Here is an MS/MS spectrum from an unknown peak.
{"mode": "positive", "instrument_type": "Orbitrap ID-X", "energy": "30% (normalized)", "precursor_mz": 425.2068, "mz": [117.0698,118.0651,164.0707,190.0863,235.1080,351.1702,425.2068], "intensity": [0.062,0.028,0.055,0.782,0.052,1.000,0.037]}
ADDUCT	[M+H]+
NEUTRAL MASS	424.1998
PRECURSOR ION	C24H29N2O5+
FRAGMENTS	351.1702 C21H23N2O3+; 235.1080 C12H15N2O3+; 190.0863 C11H12NO2+; 164.0707 C9H10NO2+; 117.0698 C9H9+
FORMULA	C24H28N2O5
RDBE	12
CLASS	Organic acids and derivatives > Carboxylic acids and derivatives > Amino acids, peptides, and analogues
GROUPS	carboxylic acid; ester; lactam; secondary amine; benzene ring
SMILES	CCOC(=O)C(CCc1ccccc1)NC1CCc2ccccc2N(CC(=O)O)C1=O
NAME	benazepril
